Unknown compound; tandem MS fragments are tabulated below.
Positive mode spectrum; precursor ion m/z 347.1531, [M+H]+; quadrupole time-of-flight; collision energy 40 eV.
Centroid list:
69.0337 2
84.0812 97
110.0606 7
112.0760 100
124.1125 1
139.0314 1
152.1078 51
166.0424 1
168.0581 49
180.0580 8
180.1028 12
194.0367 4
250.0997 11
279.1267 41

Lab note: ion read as [M+H]+, so M = 347.1531 - 1.0073 = 346.1458 Da.
Candidates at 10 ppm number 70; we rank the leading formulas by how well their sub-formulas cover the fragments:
C12H23ClN8S +1.0 ppm, 100%
C19H23ClN2O2 +2.9 ppm, 100%
C18H23N2O3P +3.5 ppm, 100%
C17H19FN4O3 +4.9 ppm, 100%
Both C19H23ClN2O2 and C12H23ClN8S account for the product ions equally. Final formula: C19H23ClN2O2 (+2.9 ppm, RDBE 9).
Given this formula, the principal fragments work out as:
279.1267 C15H20ClN2O+, loss of C4H4O
168.0581 C9H11ClN+, loss of C10H13NO2
152.1078 C9H14NO+, loss of C10H10ClNO
112.0760 C6H10NO+, loss of C13H14ClNO
84.0812 C5H10N+, loss of C14H14ClNO2; tetrahydropyridinium (piperidine type)
Putative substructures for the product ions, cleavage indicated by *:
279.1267 *N1CCCC(C(=O)N2CCc3ccc(Cl)cc3C2)C1
168.0581 *N1CCc2ccc(Cl)cc2C1
152.1078 *C1CCCN(C(=O)C2CC2)C1
84.0812 *C1CCCN(*)C1
Conclusion: 7-chloro-2-(1-cyclopropanecarbonylpiperidine-3-carbonyl)-1,2,3,4-tetrahydroisoquinoline, C19H23ClN2O2, O=C(C1CCCN(C(=O)C2CC2)C1)N1CCc2ccc(Cl)cc2C1.
